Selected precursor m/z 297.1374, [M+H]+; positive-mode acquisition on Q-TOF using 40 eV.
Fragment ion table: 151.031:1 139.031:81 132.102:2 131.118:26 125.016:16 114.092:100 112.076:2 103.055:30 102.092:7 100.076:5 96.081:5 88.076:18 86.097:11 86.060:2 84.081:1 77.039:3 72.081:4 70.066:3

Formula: C15H21ClN2O2
Smiles: CN1CCOC(CNC(=O)CCc2cccc(Cl)c2)C1
